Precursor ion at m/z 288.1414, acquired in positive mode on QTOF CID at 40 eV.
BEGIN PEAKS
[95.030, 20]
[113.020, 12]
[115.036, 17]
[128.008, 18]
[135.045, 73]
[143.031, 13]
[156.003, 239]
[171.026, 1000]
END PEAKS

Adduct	[M+H]+
Neutral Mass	287.1333
Candidate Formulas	C7H19F2N7OS (+0.5 ppm), C14H19F2NO3 (+2.9 ppm), C10H18FN7S (+4.5 ppm), C9H20ClF2N5O (+5.8 ppm), C8H20F2N5O2P (+6.5 ppm); 23 CHNOPSFCl formulas within 10 ppm
Formula	C14H19F2NO3
Fragments	171.026 C8H5F2O2+, 156.003 C7H2F2O2+
Rdbe	5
Groups	amide, alcohol, methoxy, benzene ring, aryl fluoride
Smiles	COc1c(F)ccc(F)c1C(=O)NCCC(O)C(C)C
